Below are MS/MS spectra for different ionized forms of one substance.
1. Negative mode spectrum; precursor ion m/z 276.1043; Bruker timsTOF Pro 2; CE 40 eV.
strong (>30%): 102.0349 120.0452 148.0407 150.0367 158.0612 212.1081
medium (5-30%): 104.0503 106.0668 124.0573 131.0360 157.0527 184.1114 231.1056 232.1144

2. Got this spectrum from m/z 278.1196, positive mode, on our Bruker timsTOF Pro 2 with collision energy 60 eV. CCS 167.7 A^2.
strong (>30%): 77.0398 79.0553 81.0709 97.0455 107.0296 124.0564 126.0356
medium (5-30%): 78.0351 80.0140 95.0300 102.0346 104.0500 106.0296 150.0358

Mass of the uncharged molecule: 277.1116 from 276.1043 as [M-H]-; 277.1123 from 278.1196 as [M+H]+.
Formula: C15H16FNO3
Fragments: from the [M-H]- precursor, 212.1081 C14H14NO-, 150.0367 C8H5FNO-, 148.0407 C8H6NO2-, 120.0452 C7H6NO-, 102.0349 C7H4N-
Name: 2-[4-(cyclohex-3-ene-1-amido)-2-fluorophenyl]acetic acid
Smiles: C1CC=CCC1C(=O)Nc1ccc(CC(=O)O)c(F)c1
